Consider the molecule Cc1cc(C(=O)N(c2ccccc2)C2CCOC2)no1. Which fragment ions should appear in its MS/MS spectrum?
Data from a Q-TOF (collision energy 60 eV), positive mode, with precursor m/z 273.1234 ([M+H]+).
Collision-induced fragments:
110.0244 100 C5H4NO2+
77.0395 70 C6H5+
92.0503 41 C6H6N+
117.0577 37 C8H7N+
91.0546 25
120.0451 25 C7H6NO+
130.0659 20 C9H8N+
118.0660 12 C8H8N+
144.0818 12 C10H10N+
106.0661 10 C7H8N+
116.0502 8 C8H6N+
89.0401 5 C7H5+
115.0548 5 C9H7+
104.0497 5 C7H6N+
71.0498 5 C4H7O+
105.0583 5 C7H7N+
128.0622 4 C10H8+
90.0468 4 C7H6+
131.0596 3 C8H7N2+
65.0395 3
